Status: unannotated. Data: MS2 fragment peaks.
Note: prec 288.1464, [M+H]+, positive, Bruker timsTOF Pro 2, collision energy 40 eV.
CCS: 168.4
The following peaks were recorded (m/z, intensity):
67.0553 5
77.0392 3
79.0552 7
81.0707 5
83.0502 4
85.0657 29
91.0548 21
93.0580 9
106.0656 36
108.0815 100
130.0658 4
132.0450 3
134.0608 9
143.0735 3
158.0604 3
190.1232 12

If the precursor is [M+H]+, then M = 288.1464 - 1.0073 = 287.1391 Da.
At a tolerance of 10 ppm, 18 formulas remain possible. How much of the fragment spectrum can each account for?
C11H18FN5O3 -0.9 ppm, 92%
C12H22N3O3P -2.6 ppm, 92%
C14H17N5O2 +3.1 ppm, 94%
Most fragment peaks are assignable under C14H17N5O2, so it is kept (+3.1 ppm, RDBE 9).
Product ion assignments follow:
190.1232 C12H16NO+, loss of C2H2N4O
134.0608 C8H8NO+, loss of C6H10N4O
108.0815 C7H10N+, loss of C7H8N4O2
106.0656 C7H8N+, loss of C7H10N4O2
93.0580 C6H7N+, loss of C8H11N4O2
91.0548 C7H7+, loss of C7H11N5O2; benzyl/tropylium
85.0657 C5H9O+, loss of C9H9N5O
Cleaved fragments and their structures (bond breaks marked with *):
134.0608 *Cc1cccc(NC(*)=O)c1
108.0815 *Cc1cccc(N*)c1
106.0656 *Cc1cccc(N*)c1
93.0580 *Nc1cccc(*)c1
Annotation: CC1CCC(C(=O)Nc2cccc(Cc3nn[nH]n3)c2)O1, C14H17N5O2
